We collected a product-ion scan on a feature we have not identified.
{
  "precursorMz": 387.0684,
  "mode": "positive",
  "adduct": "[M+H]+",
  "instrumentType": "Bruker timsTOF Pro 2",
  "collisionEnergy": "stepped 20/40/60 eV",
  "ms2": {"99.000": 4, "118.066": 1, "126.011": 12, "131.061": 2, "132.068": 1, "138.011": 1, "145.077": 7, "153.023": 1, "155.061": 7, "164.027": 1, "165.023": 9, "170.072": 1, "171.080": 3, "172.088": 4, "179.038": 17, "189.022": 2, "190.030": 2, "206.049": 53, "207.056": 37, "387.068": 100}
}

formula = C18H15ClN4O2S
rdbe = 13
groups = aniline nitrogen, nitrile, sulfonamide, benzene ring, pyrazole, aryl chloride
smiles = Cc1cc(NS(=O)(=O)c2cccc(CC#N)c2)n(-c2ccc(Cl)cc2)n1
